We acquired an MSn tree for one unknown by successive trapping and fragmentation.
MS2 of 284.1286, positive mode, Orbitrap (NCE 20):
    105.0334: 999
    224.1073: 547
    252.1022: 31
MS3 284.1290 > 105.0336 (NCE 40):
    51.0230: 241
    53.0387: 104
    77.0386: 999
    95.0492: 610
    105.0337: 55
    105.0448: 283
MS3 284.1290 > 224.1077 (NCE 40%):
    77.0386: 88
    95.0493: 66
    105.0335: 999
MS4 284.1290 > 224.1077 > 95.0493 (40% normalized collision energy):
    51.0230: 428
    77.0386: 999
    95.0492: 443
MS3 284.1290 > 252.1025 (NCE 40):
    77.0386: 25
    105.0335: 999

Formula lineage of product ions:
C17H18NO3+ -(C10H13NO2)-> C7H5O+
C17H18NO3+ -(C2H4O2)-> C15H14NO+
C17H18NO3+ -(CH4O)-> C16H14NO2+
Which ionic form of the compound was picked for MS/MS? [M+H]+. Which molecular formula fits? C17H17NO3. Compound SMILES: COC(=O)C(Cc1ccccc1)NC(=O)c1ccccc1. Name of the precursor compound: N-Benzoyl-L-Phenylalanine Methyl Ester.
